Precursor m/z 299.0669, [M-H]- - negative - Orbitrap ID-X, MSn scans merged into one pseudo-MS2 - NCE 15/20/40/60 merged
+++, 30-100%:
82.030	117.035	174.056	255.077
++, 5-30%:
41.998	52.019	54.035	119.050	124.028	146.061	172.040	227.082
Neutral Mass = 300.0746
Formula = C15H12N2O5
Neutral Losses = CO2 (carbon dioxide) to 255.077
Diagnostic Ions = 41.998 = cyanate
Smiles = C(NC(=O)c1ncoc1C)c1c(C(=O)O)oc2ccccc12
